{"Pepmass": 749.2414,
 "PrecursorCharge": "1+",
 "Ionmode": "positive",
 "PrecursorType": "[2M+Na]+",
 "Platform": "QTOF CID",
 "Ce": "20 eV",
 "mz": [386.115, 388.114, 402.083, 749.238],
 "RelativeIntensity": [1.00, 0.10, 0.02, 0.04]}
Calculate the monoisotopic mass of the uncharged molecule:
363.1253
Formula:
C17H21N3O4S
